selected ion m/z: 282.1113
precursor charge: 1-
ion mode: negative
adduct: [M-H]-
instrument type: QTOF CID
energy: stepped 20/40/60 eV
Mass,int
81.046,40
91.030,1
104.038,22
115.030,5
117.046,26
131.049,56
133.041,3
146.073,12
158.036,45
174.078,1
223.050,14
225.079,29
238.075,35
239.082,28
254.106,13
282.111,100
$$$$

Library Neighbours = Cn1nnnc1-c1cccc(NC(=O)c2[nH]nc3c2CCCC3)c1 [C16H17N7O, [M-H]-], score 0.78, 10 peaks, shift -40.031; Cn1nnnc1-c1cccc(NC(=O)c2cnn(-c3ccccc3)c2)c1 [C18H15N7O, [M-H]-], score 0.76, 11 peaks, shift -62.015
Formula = C13H13N7O
Groups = amide; benzene ring; pyrazole
Smiles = Cn1cc(C(=O)Nc2cccc(-c3nnnn3C)c2)cn1
Name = 1-methyl-N-[3-(1-methyl-1H-1,2,3,4-tetrazol-5-yl)phenyl]-1H-pyrazole-4-carboxamide
